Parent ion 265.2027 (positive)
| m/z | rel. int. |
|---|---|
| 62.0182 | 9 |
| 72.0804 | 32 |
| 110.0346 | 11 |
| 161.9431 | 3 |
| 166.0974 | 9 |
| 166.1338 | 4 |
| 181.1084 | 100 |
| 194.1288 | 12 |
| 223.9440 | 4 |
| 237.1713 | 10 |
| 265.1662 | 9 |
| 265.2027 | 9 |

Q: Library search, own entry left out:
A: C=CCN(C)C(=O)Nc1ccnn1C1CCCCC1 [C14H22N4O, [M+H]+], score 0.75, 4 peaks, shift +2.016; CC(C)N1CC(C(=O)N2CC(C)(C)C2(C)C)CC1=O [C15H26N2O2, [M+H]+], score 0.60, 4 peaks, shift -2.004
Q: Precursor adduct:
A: [M+H]+
Q: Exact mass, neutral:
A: 264.1950
Q: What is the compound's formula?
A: C14H24N4O
Q: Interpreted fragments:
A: 237.1713 C12H21N4O+, 194.1288 C10H16N3O+, 181.1084 C8H13N4O+, 110.0346 C4H4N3O+, 72.0804 C4H10N+
Q: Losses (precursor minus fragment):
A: C2H4 (ethylene) to 237.1713
Q: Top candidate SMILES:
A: CC(C)CC(C)n1nccc1NC(=O)N1CC(C)C1
Q: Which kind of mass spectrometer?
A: Orbitrap ID-X
Q: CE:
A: 20% (normalized)
